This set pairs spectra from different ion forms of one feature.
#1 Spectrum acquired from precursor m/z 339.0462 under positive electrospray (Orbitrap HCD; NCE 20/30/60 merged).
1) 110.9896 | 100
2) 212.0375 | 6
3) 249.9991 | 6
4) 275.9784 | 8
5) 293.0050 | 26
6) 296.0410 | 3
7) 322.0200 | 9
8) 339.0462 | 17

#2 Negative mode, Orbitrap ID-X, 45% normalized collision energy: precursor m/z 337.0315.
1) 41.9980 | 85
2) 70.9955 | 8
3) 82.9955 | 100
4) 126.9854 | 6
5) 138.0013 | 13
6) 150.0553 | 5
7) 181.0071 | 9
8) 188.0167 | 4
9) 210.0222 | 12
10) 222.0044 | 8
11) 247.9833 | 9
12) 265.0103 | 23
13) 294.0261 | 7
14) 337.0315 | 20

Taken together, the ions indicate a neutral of 338.0389 from 339.0462 as [M+H]+, 338.0388 from 337.0315 as [M-H]-.
Deduce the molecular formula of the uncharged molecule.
C14H14N2O4S2
Assign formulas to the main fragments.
from the [M-H]- precursor, 265.0103 C11H9N2O2S2-, 210.0222 C9H8NO3S-, 138.0013 C6H4NOS-, 82.9955 C4H3S-, 41.9980 CNO-
Please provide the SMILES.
CCOC(=O)c1c(NC(=O)c2cccs2)sc(C(N)=O)c1C
